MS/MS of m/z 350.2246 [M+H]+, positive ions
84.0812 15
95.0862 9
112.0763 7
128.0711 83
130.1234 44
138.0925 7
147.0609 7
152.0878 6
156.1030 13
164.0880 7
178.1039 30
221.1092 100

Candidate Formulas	C12H28FN9S (+0.2 ppm), C19H28FN3O2 (+2.2 ppm), C18H33ClFNO2 (-3.0 ppm), C12H25F2N9O (+6.6 ppm), C18H36ClNOS (-9.4 ppm); 23 CHNOPSFCl formulas within 10 ppm
Formula	C19H28FN3O2
Diagnostic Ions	84.0812 = tetrahydropyridinium (piperidine type)
Smiles	CN1CCC(NC(=O)N2CCCCC2CCO)C1c1ccc(F)cc1
Instrument	Bruker timsTOF Pro 2
Collision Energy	40 eV
Ccs	186.0
